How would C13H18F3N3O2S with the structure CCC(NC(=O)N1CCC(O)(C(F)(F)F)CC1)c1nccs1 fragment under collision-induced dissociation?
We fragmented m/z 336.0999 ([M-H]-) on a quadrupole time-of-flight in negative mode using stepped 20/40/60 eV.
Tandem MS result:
68.9951 6
157.0535 3
168.0611 3
184.0546 100
196.0547 28
196.0611 5
266.0969 79
336.1001 8
CCS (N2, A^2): 170.4
